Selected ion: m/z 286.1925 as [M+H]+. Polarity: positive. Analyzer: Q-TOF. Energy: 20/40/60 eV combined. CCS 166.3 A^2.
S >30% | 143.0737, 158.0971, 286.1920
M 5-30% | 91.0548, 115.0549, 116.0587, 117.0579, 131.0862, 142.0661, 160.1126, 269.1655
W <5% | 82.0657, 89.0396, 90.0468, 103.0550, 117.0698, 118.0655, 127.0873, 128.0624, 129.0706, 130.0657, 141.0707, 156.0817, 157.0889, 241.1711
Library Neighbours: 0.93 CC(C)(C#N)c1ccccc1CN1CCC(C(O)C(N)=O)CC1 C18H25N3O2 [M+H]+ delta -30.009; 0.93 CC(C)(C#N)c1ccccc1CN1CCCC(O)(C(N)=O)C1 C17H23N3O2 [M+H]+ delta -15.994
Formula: C17H23N3O
Precursor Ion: C17H24N3O+
Fragments: 269.1655 C17H21N2O+; 160.1126 C11H14N+; 158.0971 C11H12N+; 143.0737 C10H9N+; 131.0862 C10H11+; 117.0579 C8H7N+; 115.0549 C9H7+; 91.0548 C7H7+
Groups: amide, tertiary amine, nitrile, benzene ring, pyrrolidine
Smiles: CC1CN(Cc2ccccc2C(C)(C)C#N)CC1C(N)=O
